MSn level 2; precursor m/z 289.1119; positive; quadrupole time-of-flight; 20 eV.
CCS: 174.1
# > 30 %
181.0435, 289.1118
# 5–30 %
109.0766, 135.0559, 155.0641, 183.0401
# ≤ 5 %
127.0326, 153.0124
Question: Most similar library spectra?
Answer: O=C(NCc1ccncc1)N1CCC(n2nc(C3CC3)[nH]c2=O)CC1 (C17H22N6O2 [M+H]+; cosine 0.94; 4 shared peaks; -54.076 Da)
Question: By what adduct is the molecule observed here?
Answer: [M+H]+
Question: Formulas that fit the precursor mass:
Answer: C14H16N4OS (+0.5 ppm), C15H22Cl2O (-0.5 ppm), C9H11F3N8 (-4.4 ppm), C14H13FN4O2 (+8.2 ppm), C6H12F4N8O (-8.3 ppm); 38 CHNOPSFCl formulas within 10 ppm
Question: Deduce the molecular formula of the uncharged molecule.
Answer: C14H16N4OS
Question: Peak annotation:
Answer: 181.0435 C8H9N2OS+; 155.0641 C7H11N2S+; 153.0124 C6H5N2OS+; 135.0559 C7H7N2O+; 109.0766 C6H9N2+
Question: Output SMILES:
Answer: CCSc1ccc(NC(=O)NCc2ccncc2)cn1
Question: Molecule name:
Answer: 3-[6-(ethylsulfanyl)pyridin-3-yl]-1-[(pyridin-4-yl)methyl]urea
